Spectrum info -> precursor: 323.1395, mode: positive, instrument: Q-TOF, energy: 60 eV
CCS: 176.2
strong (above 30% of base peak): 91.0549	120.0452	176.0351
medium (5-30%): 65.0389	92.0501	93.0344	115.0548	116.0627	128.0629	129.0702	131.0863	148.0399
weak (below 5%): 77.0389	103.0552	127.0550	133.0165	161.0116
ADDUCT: [M+H]+
FRAGMENTS: 176.0351 C9H6NO3+, 120.0452 C7H6NO+, 116.0627 C9H8+, 92.0501 C6H6N+, 91.0549 C7H7+
DIAGNOSTIC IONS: 91.0549 = benzyl/tropylium
FORMULA: C19H18N2O3
RDBE: 12
GROUPS: amide, benzene ring
SMILES: CC1Cc2ccccc2CN1C(=O)c1cccc2c1oc(=O)n2C
